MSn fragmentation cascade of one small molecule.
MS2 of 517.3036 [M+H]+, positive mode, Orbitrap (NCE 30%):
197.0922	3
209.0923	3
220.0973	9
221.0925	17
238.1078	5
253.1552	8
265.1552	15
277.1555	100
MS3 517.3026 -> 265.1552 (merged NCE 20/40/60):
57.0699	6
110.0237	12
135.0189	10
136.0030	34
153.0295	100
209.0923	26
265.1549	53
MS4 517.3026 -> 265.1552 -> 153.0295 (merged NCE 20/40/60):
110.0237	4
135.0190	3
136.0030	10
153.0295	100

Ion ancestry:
C27H41N4O6+ -(C13H20N2O3)-> C14H21N2O3+
formula	C27H40N4O6
name	DiBAC4(3)
smiles	CCCCN1C(=O)C(=CC=CC2C(=O)N(CCCC)C(=O)N(CCCC)C2=O)C(=O)N(CCCC)C1=O
